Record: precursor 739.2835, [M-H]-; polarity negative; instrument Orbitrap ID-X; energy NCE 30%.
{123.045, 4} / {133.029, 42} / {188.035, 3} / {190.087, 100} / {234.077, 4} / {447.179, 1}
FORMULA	C37H48N4O8S2
RDBE	16
NAME	Odevixibat
SMILES	C1(CCCC)(CCCC)CN(c2ccccc2)c2cc(SC)c(OCC(=O)NC(C(=O)NC(CC)C(=O)O)c3ccc(O)cc3)cc2S(=O)(=O)N1
